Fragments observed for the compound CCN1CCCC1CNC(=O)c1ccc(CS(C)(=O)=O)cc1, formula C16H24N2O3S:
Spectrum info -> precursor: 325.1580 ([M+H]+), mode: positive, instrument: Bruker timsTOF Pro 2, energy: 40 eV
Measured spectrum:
84.081 / 8 (C5H10N+); 90.047 / 6 (C7H6+); 98.097 / 18 (C6H12N+); 112.113 / 83 (C7H14N+); 118.042 / 38 (C8H6O+); 197.027 / 10 (C9H9O3S+);
246.173 / 100 (C15H22N2O+); 325.158 / 2 (C16H25N2O3S+)
